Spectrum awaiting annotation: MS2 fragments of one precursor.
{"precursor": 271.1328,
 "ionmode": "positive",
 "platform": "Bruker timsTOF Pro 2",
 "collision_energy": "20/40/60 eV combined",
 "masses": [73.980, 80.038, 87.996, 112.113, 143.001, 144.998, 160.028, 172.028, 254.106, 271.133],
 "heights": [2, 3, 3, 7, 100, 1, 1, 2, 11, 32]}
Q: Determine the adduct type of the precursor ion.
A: [M+H]+
Q: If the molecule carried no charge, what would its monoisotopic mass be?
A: 270.1247
Q: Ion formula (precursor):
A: C12H20ClN4O+
Q: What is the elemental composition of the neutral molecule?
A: C12H19ClN4O
Q: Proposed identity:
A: 2-[1-(4-chloro-1-methyl-1H-pyrazole-3-carbonyl)piperidin-4-yl]ethan-1-amine
Q: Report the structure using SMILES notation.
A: C1CC(CCN)CCN1C(=O)c1nn(C)cc1Cl
